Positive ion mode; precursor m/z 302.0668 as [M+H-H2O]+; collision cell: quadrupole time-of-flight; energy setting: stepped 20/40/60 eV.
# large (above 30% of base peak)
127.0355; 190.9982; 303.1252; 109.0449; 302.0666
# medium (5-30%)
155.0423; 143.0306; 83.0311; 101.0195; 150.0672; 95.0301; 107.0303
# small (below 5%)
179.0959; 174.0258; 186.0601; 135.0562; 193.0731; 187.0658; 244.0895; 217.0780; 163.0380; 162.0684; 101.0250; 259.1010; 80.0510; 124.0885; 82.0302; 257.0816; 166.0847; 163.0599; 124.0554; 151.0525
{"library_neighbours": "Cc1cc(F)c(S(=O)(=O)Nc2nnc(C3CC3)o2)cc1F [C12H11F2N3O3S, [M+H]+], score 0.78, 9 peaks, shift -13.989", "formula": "C13H15F2NO4S", "smiles": "Cc1ccc(S(=O)(=O)NC2CCC(C(=O)O)C2)c(F)c1F"}
